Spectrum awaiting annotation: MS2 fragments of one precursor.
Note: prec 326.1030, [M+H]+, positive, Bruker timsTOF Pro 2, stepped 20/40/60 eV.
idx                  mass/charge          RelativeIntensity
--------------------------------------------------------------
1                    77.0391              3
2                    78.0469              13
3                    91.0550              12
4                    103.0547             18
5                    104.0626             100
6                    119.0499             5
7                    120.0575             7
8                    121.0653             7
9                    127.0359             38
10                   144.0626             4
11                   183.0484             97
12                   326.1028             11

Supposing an [M+H]+ ion, M works out to 326.1030 - 1.0073 = 325.0957 Da.
Mass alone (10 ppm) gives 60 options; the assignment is C16H17F2NO2S, error +2.8 ppm, RDBE 8.
With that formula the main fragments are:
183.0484 C9H11O2S+, loss of C7H7F2N
144.0626 C7H8F2N+, loss of C9H10O2S
127.0359 C7H5F2+, loss of C9H13NO2S
103.0547 C8H7+, loss of C8H11F2NO2S
78.0469 C6H6+, loss of C10H12F2NO2S
All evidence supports C16H17F2NO2S with the connectivity CS(=O)(=O)CC(NCc1ccc(F)c(F)c1)c1ccccc1.
